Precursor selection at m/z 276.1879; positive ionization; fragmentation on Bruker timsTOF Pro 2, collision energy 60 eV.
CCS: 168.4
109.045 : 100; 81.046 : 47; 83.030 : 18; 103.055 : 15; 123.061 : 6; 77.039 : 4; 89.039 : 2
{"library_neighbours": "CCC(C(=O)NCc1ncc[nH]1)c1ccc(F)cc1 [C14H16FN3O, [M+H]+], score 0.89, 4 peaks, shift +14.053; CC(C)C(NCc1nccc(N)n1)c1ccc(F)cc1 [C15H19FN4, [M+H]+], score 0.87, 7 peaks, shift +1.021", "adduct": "[M+H]+", "formula": "C16H22FN3", "diagnostic_ions": "109.045 = fluorobenzyl, 77.039 = phenyl", "groups": "secondary amine; benzene ring; imidazole; aryl fluoride", "smiles": "CC(C)(C)CC(NCc1ncc[nH]1)c1ccc(F)cc1", "name": "[1-(4-fluorophenyl)-3,3-dimethylbutyl][(1H-imidazol-2-yl)methyl]amine"}
